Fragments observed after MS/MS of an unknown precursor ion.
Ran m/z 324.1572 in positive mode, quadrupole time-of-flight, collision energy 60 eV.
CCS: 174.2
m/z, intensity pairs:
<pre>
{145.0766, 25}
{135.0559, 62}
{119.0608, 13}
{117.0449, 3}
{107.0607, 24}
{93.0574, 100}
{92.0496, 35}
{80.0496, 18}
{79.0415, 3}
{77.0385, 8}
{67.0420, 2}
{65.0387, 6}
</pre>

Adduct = [M+H]+
Formula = C16H17N7O
Name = 3-[1-(1-phenyl-1H-1,2,3,4-tetrazol-5-yl)ethyl]-1-[(pyridin-4-yl)methyl]urea
Smiles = CC(NC(=O)NCc1ccncc1)c1nnnn1-c1ccccc1
